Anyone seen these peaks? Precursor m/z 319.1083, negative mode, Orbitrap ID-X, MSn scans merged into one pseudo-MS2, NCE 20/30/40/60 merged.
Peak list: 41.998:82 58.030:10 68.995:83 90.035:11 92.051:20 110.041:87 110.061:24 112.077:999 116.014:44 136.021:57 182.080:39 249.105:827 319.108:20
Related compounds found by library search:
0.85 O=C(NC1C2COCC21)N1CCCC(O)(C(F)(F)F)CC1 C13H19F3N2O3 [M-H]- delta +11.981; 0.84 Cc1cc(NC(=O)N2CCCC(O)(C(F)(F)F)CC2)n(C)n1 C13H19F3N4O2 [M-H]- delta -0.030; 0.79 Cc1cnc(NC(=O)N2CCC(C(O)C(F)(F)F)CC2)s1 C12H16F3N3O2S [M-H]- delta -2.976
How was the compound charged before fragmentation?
[M-H]-
Candidate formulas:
C14H16F4N2O2 (+2.5 ppm), C13H21ClF4O2 (-3.3 ppm), C12H22ClN4O2P (-4.1 ppm), C12H21FN4OS2 (+4.7 ppm); 28 CHNOPSFCl formulas within 5 ppm
Deduce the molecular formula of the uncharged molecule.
C14H16F4N2O2
Which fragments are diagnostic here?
41.998 = cyanate
Assigned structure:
O=C(Nc1cccc(F)c1)N1CCC(C(O)C(F)(F)F)CC1
